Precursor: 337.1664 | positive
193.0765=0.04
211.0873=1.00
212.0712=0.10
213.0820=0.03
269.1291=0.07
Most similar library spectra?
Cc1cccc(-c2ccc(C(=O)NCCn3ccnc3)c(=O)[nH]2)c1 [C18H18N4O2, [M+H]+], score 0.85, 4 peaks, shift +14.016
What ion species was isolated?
[M+H]+
Calc. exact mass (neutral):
336.1586
Top-ranked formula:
C19H20N4O2
Suggested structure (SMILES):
[nH]1c(-c2cccc(C)c2)ccc(C(=O)NC(C)Cn2ccnc2)c1=O
Known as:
N-[1-(1H-imidazol-1-yl)propan-2-yl]-6-(3-methylphenyl)-2-oxo-1,2-dihydropyridine-3-carboxamide
MS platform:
Bruker timsTOF Pro 2
Energy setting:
40 eV
CCS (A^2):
189.3
